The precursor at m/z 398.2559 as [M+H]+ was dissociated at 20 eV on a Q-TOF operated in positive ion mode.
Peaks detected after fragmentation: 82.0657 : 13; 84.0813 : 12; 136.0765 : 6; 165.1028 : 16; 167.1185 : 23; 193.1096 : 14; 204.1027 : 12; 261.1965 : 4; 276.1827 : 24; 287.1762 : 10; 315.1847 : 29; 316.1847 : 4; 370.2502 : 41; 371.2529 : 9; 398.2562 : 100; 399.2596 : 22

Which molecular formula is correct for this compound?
C22H31N5O2
Which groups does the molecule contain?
amide, secondary amine, benzene ring, piperidine
SMILES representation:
Cc1cccc(C)c1OC1CCN(C(=O)c2nnn(C3CCNCC3)c2C)CC1
